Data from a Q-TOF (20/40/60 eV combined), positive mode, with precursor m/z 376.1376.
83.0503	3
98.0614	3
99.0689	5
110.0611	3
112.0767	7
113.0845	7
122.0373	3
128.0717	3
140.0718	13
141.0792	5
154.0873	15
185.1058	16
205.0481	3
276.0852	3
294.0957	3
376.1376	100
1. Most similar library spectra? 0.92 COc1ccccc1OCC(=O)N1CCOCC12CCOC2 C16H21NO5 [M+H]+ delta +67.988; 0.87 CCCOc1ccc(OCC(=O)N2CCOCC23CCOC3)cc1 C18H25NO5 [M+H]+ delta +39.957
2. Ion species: [M+H]+
3. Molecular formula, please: C17H20F3NO5
4. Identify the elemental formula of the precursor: C17H21F3NO5+
5. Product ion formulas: 185.1058 C9H15NO3+, 141.0792 C7H11NO2+, 113.0845 C6H11NO+, 112.0767 C6H10NO+, 99.0689 C5H9NO+
6. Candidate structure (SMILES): O=C(COc1ccccc1OCC(F)(F)F)N1CCOCC12CCOC2
7. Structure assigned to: 1-{2,9-dioxa-6-azaspiro[4.5]decan-6-yl}-2-[2-(2,2,2-trifluoroethoxy)phenoxy]ethan-1-one
